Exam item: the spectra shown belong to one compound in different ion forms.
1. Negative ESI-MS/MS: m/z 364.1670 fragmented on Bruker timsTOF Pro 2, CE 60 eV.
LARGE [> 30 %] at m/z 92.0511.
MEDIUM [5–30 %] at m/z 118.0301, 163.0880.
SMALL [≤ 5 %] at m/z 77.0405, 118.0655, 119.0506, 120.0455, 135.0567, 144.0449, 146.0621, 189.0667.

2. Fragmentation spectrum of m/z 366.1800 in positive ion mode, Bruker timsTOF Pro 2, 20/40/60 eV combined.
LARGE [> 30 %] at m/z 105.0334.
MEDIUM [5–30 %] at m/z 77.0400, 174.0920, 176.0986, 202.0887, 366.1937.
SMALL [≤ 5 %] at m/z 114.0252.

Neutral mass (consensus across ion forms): 365.1743 from 364.1670 as [M-H]-; 365.1727 from 366.1800 as [M+H]+
{"formula": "C21H23N3O3", "fragments": "from the [M+H]+ precursor, 174.0920 C11H12NO+; 105.0334 C7H5O+; 77.0400 C6H5+", "smiles": "CCNC(=O)c1ccc(NC(=O)C2CCCN2C(=O)c2ccccc2)cc1"}
